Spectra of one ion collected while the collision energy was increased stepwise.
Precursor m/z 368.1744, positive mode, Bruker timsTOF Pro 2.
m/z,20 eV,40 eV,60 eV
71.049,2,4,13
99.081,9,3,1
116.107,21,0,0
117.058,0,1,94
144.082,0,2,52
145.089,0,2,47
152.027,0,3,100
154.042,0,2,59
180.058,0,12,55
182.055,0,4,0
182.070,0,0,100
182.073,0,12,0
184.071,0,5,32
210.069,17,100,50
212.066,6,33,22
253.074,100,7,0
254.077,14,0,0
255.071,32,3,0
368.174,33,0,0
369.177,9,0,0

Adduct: [M+H]+
Fragments: 253.074 C12H14ClN2O2+; 210.069 C11H13ClNO+; 182.073 C10H13ClN+; 180.058 C10H11ClN+; 154.042 C8H9ClN+; 152.027 C8H7ClN+; 145.089 C10H11N+; 144.082 C10H10N+
Formula: C18H26ClN3O3
Smiles: N(C(=O)NCc1cc(Cl)ccc1N1CCOCC1)C1CC1(C)OCC
